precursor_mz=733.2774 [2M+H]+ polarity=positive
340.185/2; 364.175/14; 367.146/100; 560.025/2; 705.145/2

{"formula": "C16H22N4O4S", "precursor_ion": "C32H45N8O8S2+", "instrument": "Bruker timsTOF Pro 2", "collision_energy": "20 eV", "ccs": "253.0"}
